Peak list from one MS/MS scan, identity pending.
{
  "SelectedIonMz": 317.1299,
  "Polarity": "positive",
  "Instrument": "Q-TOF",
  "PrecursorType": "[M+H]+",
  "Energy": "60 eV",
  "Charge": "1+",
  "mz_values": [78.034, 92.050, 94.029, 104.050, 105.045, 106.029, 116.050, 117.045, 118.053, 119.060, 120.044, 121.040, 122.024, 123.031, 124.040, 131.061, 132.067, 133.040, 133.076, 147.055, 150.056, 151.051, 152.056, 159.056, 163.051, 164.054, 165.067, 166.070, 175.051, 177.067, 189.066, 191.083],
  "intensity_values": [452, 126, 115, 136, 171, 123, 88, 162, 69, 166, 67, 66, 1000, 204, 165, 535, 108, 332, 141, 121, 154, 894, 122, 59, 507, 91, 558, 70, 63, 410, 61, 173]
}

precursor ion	C17H18FN2O3+
formula	C17H17FN2O3
smiles	O=C(O)c1ccc(N2CCC(Oc3cccc(F)c3)CC2)nc1
name	6-[4-(3-fluorophenoxy)piperidin-1-yl]pyridine-3-carboxylic acid
